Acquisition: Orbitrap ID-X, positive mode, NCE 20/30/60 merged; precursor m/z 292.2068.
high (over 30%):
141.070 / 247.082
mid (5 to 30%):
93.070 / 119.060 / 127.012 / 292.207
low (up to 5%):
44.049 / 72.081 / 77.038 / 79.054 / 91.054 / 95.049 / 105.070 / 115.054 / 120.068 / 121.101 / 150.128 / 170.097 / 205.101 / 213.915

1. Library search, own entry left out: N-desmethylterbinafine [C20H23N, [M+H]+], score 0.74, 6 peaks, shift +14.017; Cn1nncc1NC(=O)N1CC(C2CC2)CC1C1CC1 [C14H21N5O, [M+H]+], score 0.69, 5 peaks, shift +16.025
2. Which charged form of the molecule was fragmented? [M+H]+
3. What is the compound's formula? C21H25N
4. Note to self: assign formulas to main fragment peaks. 141.070 C11H9+, 115.054 C9H7+, 93.070 C7H9+, 91.054 C7H7+
5. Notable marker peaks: 91.054 = benzyl/tropylium
6. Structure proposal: CN(CC=CC#CC(C)(C)C)Cc1cccc2ccccc12
7. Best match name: terbinafine
